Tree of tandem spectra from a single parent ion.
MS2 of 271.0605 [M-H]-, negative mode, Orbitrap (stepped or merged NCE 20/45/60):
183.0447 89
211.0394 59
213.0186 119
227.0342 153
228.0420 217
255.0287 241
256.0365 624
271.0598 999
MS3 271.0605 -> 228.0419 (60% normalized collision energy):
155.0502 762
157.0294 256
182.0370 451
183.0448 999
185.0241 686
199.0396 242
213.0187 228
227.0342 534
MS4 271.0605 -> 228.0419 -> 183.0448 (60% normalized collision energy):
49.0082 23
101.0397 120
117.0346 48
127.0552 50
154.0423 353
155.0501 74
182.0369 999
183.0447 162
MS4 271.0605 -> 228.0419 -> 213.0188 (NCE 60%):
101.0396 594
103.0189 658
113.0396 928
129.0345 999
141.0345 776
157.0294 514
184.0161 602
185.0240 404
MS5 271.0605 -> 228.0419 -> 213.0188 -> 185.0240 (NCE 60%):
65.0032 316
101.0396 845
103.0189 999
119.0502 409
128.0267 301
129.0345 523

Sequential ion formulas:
C15H11O5- -(C2H3O)-> C13H8O4- -(CHO2)-> C12H7O2-
C15H11O5- -(C2H3O)-> C13H8O4- -(CH3)-> C12H5O4- -(CO)-> C11H5O3-
{"formula": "C15H12O5", "smiles": "COc1cc(O)c2c(=O)oc3cc(O)cc(C)c3c2c1", "name": "Alternariol monomethyl ether"}
